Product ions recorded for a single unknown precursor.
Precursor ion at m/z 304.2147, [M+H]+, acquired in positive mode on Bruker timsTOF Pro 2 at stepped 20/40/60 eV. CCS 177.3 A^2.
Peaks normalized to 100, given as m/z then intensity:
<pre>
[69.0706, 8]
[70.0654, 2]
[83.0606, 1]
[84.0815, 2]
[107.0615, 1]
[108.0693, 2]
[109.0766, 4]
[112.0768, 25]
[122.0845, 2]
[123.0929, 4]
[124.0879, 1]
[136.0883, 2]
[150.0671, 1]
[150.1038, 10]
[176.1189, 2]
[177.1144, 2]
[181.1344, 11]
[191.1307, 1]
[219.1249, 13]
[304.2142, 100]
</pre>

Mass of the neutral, [M+H]+ basis: 304.2147 - 1.0073 = 303.2074 Da
Entry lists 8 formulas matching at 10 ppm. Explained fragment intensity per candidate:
C14H30N3O2P -0.5 ppm, 68%
C13H26FN5O2 +1.2 ppm, 71%
C16H25N5O +5.0 ppm, 100%
Most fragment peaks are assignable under C16H25N5O, so it is kept (+5.0 ppm, RDBE 7).
Taking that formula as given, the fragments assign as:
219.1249 C11H15N4O+, loss of piperidine (C5H11N)
181.1344 C10H17N2O+, loss of C6H9N3
150.1038 C8H12N3+, loss of C8H14N2O
123.0929 C7H11N2+, loss of C9H15N3O
112.0768 C6H10NO+, loss of C10H16N4
109.0766 C6H9N2+, loss of C10H17N3O
69.0706 C5H9+, loss of C11H17N5O
Product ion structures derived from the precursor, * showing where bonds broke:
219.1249 *C(=O)N1CCN(c2cc(C)nc(C)n2)CC1
181.1344 *CCN(CC*)C(=O)N1CCCCC1
112.0768 *C(=O)N1CCCCC1
109.0766 *c1cc(C)nc(C)n1
The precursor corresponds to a C16H25N5O species with structure Cc1cc(N2CCN(C(=O)N3CCCCC3)CC2)nc(C)n1.
